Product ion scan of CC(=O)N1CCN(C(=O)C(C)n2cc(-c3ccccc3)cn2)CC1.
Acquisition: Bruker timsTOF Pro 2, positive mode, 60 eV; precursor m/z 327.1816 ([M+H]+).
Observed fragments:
77.0394[12] [C6H5+]
85.0766[12] [C4H9N2+]
87.0926[13] [C4H11N2+]
91.0548[36]
103.0553[19]
104.0500[10]
112.0765[10] [C6H10NO+]
113.1077[8] [C6H13N2+]
115.0550[34]
116.0502[15]
117.0575[10]
117.0705[37]
118.0657[32]
127.0552[28]
128.0553[21]
130.0654[20]
143.0733[32]
144.0814[100]
154.0660[9] [C11H8N+]
171.0922[87] [C11H11N2+]
